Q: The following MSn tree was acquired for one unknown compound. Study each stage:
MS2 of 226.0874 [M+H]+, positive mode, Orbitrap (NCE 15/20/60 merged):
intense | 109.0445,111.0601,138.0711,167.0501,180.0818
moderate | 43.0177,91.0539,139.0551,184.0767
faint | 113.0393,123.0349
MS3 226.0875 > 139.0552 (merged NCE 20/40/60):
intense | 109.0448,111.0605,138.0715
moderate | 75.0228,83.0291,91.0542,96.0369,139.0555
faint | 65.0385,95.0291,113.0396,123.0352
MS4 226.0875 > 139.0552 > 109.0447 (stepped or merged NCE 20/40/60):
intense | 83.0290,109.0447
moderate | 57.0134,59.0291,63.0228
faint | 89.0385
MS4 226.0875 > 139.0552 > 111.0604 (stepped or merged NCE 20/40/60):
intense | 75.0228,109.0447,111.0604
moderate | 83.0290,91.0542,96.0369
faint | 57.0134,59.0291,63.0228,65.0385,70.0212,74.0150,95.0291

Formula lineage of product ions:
C11H13FNO3+ -(C3H5NO2)-> C8H8FO+ -(CH2O)-> C7H6F+
C11H13FNO3+ -(C3H5NO2)-> C8H8FO+ -(CO)-> C7H8F+
1. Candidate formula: C11H12FNO3
2. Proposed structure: CC(=O)NC(C(=O)O)c1ccc(F)c(C)c1
3. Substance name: 2-acetamido-2-(4-fluoro-3-methylphenyl)acetic acid
